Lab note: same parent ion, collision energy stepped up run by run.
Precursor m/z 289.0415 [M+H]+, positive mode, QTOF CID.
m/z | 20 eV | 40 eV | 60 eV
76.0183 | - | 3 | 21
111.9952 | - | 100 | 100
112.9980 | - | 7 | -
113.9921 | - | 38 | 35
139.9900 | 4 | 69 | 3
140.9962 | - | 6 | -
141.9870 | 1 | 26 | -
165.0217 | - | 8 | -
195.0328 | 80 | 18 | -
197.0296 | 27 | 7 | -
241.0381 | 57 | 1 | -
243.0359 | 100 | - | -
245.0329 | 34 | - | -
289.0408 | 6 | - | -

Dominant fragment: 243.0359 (C10H12ClN2OS+) at low energy, 111.9952 (C5H3ClN+) at high energy.
{"fragments": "243.0359 C10H12ClN2OS+; 241.0381 C10H10ClN2O3+; 195.0328 C9H8ClN2O+; 139.9900 C6H3ClNO+; 111.9952 C5H3ClN+; 76.0183 C5H2N+", "formula": "C11H13ClN2O3S", "smiles": "S(C)CCC(NC(=O)c1cc(Cl)ccn1)C(=O)O"}
